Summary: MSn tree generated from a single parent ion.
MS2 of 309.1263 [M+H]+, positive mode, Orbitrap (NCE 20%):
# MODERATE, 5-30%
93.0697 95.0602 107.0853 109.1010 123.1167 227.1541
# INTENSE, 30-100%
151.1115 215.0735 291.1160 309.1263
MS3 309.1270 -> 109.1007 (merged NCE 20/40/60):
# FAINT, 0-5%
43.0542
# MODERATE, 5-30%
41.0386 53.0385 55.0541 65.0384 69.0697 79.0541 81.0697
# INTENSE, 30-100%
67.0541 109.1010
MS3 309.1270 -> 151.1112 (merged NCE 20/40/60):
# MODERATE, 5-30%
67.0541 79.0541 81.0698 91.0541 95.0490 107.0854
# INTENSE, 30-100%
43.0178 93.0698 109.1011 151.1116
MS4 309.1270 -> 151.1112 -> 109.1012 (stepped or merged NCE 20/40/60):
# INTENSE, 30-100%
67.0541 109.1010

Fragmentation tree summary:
C15H21N2O3S+ -(C7H8N2O3S)-> C8H13+
C15H21N2O3S+ -(C5H6N2O2S)-> C10H15O+ -(C2H2O)-> C8H13+
{"formula": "C15H20N2O3S", "smiles": "CC1(C)C2CCC1(CS(=O)(=O)Nc1ccccn1)C(=O)C2"}
